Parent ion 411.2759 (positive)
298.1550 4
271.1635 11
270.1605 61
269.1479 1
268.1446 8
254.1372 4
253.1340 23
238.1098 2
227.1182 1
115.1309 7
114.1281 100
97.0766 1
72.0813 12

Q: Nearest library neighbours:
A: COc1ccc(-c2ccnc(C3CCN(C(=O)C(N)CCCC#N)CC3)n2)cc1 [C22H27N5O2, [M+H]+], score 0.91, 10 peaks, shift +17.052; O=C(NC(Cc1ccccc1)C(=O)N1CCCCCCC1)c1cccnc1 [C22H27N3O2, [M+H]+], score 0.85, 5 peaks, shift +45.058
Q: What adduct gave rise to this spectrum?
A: [M+H]+
Q: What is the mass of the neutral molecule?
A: 410.2682
Q: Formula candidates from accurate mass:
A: C24H34N4O2 (+1.1 ppm), C16H39ClN8S (-5.0 ppm), C19H40FN2O4P (-5.7 ppm), C20H40ClFN2O3 (-6.2 ppm); 44 CHNOPSFCl formulas within 10 ppm
Q: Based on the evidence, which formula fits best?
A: C24H34N4O2
Q: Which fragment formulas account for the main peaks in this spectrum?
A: 270.1605 C16H20N3O+; 253.1340 C16H17N2O+; 114.1281 C7H16N+
Q: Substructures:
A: amide; methoxy; secondary amine; benzene ring; piperidine; pyrimidine
Q: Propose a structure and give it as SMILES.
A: CCCC(NC(C)C)C(=O)N1CCC(c2nccc(-c3ccccc3OC)n2)CC1
Q: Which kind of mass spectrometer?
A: Bruker timsTOF Pro 2
Q: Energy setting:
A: 40 eV
Q: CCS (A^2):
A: 208.2
